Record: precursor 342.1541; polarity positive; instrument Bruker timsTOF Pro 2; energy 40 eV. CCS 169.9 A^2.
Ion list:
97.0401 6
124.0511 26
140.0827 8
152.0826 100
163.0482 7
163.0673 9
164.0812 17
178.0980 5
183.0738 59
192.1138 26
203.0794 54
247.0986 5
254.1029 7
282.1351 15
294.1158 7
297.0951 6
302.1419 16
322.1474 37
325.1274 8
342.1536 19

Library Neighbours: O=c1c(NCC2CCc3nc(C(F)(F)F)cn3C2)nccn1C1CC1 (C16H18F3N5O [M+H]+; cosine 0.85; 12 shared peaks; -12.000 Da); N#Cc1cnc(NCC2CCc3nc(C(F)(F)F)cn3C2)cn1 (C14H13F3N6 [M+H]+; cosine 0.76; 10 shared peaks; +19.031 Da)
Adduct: [M+H]+
Formula: C15H18F3N5O
Precursor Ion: C15H19F3N5O+
Fragments: 322.1474 C15H18F2N5O+; 203.0794 C9H10F3N2+; 152.0826 C7H10N3O+
Smiles: CCn1ccnc(NCC2CCc3nc(C(F)(F)F)cn3C2)c1=O
